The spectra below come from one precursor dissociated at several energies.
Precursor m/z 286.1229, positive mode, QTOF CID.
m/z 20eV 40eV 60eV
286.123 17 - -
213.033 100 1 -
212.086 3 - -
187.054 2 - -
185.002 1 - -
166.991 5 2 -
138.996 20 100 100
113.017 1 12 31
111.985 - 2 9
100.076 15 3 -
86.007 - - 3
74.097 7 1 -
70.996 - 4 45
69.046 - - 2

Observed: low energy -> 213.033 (C8H9N2O3S+) base peak; high energy -> 138.996 (C5H3N2OS+) base peak.
{"adduct": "[M+H]+", "fragments": "213.033 C8H9N2O3S+, 138.996 C5H3N2OS+, 113.017 C4H5N2S+, 100.076 C5H10NO+", "formula": "C12H19N3O3S", "smiles": "O=C(Cc1csc(NC(=O)N(C)C(C)C)n1)OCC"}
